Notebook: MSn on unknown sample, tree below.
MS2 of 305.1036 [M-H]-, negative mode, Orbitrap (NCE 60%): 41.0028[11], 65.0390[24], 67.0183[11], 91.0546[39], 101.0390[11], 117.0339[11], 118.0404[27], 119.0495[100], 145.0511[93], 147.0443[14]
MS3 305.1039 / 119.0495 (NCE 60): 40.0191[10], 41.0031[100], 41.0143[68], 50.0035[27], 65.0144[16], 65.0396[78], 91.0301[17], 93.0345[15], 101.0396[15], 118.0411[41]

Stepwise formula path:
C17H13N4O2-, minus C9H6N4O gives C8H7O-
Question: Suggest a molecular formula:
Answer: C17H14N4O2
Question: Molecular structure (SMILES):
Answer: c1coc(C(CNc2ncnc3cnccc23)c2ccco2)c1
Question: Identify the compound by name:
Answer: N-[2,2-Bis(furan-2-yl)ethyl]pyrido[3,4-d]pyrimidin-4-amine
